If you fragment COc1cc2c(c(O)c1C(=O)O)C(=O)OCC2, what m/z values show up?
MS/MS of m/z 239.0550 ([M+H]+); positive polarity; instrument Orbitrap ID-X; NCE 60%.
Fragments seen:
high, 30-100%: [178.0266, 175.0396, 221.0451, 203.0344, 160.0158]
mid, 5-30%: [224.0322, 89.0386, 206.0216, 132.0208, 196.0371, 91.0543, 150.0314, 79.0542, 119.0495, 107.0492, 65.0386]
